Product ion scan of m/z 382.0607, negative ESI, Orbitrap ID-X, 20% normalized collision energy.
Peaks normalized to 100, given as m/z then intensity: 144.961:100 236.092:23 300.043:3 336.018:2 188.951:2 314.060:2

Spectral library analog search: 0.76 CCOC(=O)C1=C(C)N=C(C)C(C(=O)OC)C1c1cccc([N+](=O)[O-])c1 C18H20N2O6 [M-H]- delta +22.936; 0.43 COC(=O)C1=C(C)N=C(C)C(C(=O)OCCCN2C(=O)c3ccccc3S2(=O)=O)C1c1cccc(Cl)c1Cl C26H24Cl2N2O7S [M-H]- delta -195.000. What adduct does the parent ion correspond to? [M-H]-. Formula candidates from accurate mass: C11H14N9O3PS (+0.5 ppm), C9H18Cl2F3N7S (+1.6 ppm), C18H19Cl2NO4 (-3.0 ppm); 81 CHNOPSFCl formulas within 5 ppm. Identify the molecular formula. C18H19Cl2NO4. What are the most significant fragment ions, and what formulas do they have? 236.092 C12H14NO4-; 144.961 C6H3Cl2-. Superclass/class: Hydropyridines. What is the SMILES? CCOC(=O)C1=C(C)NC(C)=C(C(=O)OC)C1c1cccc(Cl)c1Cl. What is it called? felodipine.
